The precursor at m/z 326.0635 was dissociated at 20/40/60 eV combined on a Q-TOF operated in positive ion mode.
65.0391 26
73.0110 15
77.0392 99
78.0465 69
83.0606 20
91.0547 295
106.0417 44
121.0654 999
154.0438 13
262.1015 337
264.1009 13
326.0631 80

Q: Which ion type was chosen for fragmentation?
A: [M+H]+
Q: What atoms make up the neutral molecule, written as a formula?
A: C13H15N3O3S2
Q: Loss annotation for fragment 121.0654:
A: C5H7N3O2S2
Q: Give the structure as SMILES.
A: C=CCNc1nnc(S(=O)(=O)Cc2cccc(OC)c2)s1
